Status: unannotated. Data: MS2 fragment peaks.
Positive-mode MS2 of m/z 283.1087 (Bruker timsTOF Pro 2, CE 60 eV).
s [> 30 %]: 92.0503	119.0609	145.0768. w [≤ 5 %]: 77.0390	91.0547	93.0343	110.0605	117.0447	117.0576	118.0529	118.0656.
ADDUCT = [M+H]+
NEUTRAL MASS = 282.1004
FORMULA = C16H14N2O3
NAME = {8-methylimidazo[1,2-a]pyridin-2-yl}methyl 3-hydroxybenzoate
SMILES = n1c(COC(=O)c2cccc(O)c2)cn2cccc(C)c12
